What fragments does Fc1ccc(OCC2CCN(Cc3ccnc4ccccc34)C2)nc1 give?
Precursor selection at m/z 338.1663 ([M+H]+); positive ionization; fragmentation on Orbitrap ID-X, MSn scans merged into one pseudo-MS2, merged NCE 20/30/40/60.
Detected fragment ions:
m/e	Int.	Ion
338.1659	100	C20H21FN3O+
142.0650	81	C10H8N+
96.0806	62	C6H10N+
130.0650	50	C9H8N+
209.1084	47	C11H14FN2O+
225.1386	42	C15H17N2+
115.0540	14
166.0663	7	C9H9FNO+
89.0384	4
114.0348	3	C5H5FNO+
82.0649	3	C5H8N+
53.0384	3	C4H5+
